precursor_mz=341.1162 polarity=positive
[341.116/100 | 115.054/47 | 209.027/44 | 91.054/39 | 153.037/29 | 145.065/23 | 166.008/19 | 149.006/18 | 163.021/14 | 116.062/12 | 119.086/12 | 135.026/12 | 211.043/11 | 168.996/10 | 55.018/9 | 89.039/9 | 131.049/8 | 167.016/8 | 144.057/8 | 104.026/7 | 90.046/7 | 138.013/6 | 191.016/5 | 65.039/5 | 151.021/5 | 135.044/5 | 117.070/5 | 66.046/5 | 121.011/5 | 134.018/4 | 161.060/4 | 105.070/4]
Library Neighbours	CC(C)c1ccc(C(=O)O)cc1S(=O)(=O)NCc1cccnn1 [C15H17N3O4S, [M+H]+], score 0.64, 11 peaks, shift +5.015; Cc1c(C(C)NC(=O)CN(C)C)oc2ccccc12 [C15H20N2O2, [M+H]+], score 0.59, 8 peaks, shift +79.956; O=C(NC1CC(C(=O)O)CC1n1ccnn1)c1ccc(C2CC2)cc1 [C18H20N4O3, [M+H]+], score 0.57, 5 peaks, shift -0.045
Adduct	[M+H]+
Neutral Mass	340.1093
Formula	C15H20N2O5S
Precursor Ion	C15H21N2O5S+
Smiles	CC(C)c1ccc(C(=O)O)cc1S(=O)(=O)N1CCNC(=O)CC1
Instrument	Orbitrap ID-X, MSn scans merged into one pseudo-MS2
Collision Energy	merged NCE 20/40/45/60
